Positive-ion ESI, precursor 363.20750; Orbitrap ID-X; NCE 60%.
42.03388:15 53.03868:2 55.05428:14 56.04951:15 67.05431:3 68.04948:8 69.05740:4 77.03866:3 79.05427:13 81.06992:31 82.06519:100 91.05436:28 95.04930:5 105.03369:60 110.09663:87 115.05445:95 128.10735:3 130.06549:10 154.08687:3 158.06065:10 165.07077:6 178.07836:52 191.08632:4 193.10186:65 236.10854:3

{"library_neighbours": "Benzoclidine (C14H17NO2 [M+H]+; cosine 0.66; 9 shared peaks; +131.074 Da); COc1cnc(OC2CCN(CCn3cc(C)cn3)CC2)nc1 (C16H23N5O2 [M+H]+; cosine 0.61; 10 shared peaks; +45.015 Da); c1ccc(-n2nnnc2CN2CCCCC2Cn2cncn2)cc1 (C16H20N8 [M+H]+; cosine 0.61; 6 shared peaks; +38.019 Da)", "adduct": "[M+H]+", "neutral_mass": "362.1994", "formula": "C23H26N2O2", "fragments": "193.10186 C15H13+; 178.07836 C14H10+; 115.05445 C9H7+; 110.09663 C7H12N+; 91.05436 C7H7+; 82.06519 C5H8N+; 81.06992 C6H9+; 42.03388 C2H4N+", "groups": "tertiary amine; carbamate; benzene ring; piperidine", "smiles": "O=C(OC1CN2CCC1CC2)N1CCc2ccccc2C1c1ccccc1", "name": "Solifenacin"}
